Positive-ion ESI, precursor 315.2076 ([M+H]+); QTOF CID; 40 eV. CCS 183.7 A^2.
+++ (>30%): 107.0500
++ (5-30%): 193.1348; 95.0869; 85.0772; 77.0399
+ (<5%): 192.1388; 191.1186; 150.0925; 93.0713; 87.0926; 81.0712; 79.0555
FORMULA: C19H26N2O2
FRAGMENTS: 193.1348 C11H17N2O+; 107.0500 C7H7O+; 95.0869 C7H11+; 85.0772 C4H9N2+; 77.0399 C6H5+
DIAGNOSTIC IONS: 77.0399 = phenyl
SMILES: O=C(CC1=CCCCC1)N1CCN(Cc2cccc(O)c2)CC1
